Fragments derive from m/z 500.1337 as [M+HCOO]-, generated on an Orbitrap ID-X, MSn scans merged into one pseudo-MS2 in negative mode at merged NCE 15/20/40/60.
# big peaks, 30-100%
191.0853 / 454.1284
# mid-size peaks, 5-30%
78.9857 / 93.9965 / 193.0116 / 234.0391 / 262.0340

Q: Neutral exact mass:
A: 455.1349
Q: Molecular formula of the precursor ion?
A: C21H27FN3O6S2-
Q: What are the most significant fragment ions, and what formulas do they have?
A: 454.1284 C20H25FN3O4S2-; 191.0853 C7H15N2O2S-; 93.9965 CH4NO2S-
Q: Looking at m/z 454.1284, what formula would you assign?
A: C20H25FN3O4S2-
Q: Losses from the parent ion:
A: CH2O2 (formic acid from the adduct) to 454.1284
Q: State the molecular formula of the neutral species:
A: C20H26FN3O4S2
Q: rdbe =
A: 9
Q: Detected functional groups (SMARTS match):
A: amide, lactam, sulfonamide, thioether, benzene ring, piperidine, aryl fluoride
Q: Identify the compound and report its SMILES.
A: CS(=O)(=O)NCC1CCCCN1C(=O)C1CSC2(c3ccc(F)cc3)CCC(=O)N12
